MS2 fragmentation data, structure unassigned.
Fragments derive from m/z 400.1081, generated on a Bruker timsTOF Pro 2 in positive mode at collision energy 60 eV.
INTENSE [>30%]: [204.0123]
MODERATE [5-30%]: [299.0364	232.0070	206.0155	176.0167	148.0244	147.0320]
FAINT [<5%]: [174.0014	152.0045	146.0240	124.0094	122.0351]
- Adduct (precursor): [M+H]+
- So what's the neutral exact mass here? 399.1001
- Elemental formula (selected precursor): C18H18N5O4S+
- Assign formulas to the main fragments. 232.0070 C11H6NO3S+; 204.0123 C10H6NO2S+; 176.0167 C9H6NOS+; 174.0014 C9H4NOS+; 122.0351 C5H4N3O+
- m/z 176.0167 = C9H6NOS+
- Lost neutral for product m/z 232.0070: C7H12N4O
- Provide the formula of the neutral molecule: C18H17N5O4S
- Calc. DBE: 13
- Substructure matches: amide, benzene ring, pyrazole, thiazole
- Identify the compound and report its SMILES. CN(C)C(=O)Cn1cc(NC(=O)c2cnc(-c3ccc4c(c3)OCO4)s2)cn1
